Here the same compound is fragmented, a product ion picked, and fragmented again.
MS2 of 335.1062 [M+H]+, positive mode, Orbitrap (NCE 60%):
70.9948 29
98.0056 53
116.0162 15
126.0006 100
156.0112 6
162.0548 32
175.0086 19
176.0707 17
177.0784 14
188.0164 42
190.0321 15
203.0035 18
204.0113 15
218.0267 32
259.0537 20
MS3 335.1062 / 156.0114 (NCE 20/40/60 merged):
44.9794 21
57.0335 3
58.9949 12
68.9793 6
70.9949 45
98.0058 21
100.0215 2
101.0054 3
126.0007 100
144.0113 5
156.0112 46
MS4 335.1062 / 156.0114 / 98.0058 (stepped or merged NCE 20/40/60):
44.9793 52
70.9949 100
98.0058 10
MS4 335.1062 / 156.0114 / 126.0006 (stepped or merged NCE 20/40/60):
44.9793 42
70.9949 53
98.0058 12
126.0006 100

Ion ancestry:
C16H19N2O4S+, minus C10H13NO2 gives C6H6NO2S+, minus C2H2O2 gives C4H4NS+
C16H19N2O4S+, minus C10H13NO2 gives C6H6NO2S+, minus CH2O gives C5H4NOS+
{"formula": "C16H18N2O4S", "name": "6-methoxy-4-[4-(methoxymethyl)-1,3-thiazole-5-carbonyl]-2-methyl-3,4-dihydro-2H-1,4-benzoxazine", "smiles": "COCc1ncsc1C(=O)N1CC(C)Oc2ccc(OC)cc21"}
